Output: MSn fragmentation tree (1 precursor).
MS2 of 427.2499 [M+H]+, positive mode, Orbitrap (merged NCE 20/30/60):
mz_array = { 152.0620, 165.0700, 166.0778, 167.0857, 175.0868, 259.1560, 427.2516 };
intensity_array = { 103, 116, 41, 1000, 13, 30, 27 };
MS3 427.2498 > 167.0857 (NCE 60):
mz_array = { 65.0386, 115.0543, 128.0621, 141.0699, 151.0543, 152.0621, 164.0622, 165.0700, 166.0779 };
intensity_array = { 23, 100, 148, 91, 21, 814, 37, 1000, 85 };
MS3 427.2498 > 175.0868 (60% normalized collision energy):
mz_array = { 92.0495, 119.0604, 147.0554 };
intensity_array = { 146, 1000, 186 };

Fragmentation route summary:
C27H31N4O+ -(C14H20N4O)-> C13H11+
C27H31N4O+ -(C17H20N2)-> C10H11N2O+
Question: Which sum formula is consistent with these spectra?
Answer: C27H30N4O
Question: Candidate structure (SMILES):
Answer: O=c1[nH]c2ccccc2n1CCCN1CCN(C(c2ccccc2)c2ccccc2)CC1
Question: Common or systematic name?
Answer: oxatomide
